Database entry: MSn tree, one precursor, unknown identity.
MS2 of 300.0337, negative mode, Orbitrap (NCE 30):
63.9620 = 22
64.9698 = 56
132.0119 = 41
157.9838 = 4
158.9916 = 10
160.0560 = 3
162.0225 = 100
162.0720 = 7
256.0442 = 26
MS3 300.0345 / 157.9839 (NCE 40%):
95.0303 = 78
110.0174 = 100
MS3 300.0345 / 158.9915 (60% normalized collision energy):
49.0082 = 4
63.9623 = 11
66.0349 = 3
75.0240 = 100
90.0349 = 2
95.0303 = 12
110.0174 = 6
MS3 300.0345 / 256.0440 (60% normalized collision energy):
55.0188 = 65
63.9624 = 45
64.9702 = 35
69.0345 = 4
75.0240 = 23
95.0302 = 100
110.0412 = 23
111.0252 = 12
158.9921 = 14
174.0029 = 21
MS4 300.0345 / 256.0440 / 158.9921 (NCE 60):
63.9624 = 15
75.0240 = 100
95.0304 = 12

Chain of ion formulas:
C12H11FNO5S-, minus C6H8NO3 gives C6H3FO2S-
C12H11FNO5S-, minus CO2 gives C11H11FNO3S-, minus C5H7NO gives C6H4FO2S-
1. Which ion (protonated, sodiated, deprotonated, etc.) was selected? [M-H]-
2. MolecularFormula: C12H12FNO5S
3. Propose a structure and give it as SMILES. O=C(O)c1cc(F)cc(S(=O)(=O)N2CCOC3CC32)c1
